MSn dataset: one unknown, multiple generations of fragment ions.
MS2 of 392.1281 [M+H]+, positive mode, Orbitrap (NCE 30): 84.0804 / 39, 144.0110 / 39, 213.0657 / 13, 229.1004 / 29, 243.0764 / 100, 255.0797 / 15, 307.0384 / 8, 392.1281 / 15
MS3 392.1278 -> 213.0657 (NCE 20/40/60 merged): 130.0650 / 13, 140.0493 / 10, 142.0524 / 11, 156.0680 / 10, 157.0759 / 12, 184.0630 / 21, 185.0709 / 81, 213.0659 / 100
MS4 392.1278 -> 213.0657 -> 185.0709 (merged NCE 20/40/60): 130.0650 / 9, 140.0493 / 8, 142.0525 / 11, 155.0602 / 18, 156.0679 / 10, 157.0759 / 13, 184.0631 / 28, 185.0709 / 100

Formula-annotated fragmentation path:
C18H22N3O5S+ -(C6H13NO3S)-> C12H9N2O2+ -(CO)-> C11H9N2O+
Elemental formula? C18H21N3O5S. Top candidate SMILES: Cn1cc(S(=O)(=O)N2CCCCC2)cc1C(=O)Nc1ccc2c(c1)OCO2.
